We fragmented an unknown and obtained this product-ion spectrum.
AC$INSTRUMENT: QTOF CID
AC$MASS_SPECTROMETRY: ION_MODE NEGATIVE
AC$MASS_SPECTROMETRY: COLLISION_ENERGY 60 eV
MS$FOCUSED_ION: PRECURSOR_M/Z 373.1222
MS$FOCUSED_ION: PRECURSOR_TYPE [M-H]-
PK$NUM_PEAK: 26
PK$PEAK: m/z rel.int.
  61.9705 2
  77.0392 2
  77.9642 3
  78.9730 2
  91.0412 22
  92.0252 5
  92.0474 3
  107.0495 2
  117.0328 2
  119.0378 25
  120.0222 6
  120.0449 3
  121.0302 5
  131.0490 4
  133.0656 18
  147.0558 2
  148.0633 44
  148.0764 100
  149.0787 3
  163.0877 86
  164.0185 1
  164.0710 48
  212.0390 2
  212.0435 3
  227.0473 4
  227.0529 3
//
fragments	148.0764 C9H10NO-; 133.0656 C9H9O-; 131.0490 C9H7O-; 92.0252 C6H4O-; 77.9642 NO2S-
formula	C19H22N2O4S
rdbe	10
groups	amide; sulfonamide; benzene ring
smiles	CN(C)C(=O)c1ccc(S(=O)(=O)NCC2CCOc3ccccc32)cc1
name	4-{[(3,4-dihydro-2H-1-benzopyran-4-yl)methyl]sulfamoyl}-N,N-dimethylbenzamide
